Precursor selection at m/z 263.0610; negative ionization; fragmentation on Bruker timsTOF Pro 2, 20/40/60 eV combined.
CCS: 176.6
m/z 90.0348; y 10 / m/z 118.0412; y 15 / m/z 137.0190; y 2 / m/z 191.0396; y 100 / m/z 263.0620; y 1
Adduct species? [M-H]-
Anyone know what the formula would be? C11H12N4O2S
Major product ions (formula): 191.0396 C8H7N4S-
Annotation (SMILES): CN(CCC(=O)O)c1nnc(-c2ccccn2)s1
So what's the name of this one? 3-{methyl[5-(pyridin-2-yl)-1,3,4-thiadiazol-2-yl]amino}propanoic acid
